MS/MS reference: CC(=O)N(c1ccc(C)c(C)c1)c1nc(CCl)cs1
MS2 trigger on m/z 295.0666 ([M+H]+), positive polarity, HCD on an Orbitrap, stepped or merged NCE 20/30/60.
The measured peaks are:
mz | 132.0807 | 146.0961 | 173.1074 | 183.0917 | 184.0995 | 190.0686 | 201.0482 | 202.0559 | 217.0795 | 253.0561 | 295.0667
INTENSITY | 27 | 68 | 32 | 20 | 53 | 35 | 21 | 208 | 604 | 999 | 429
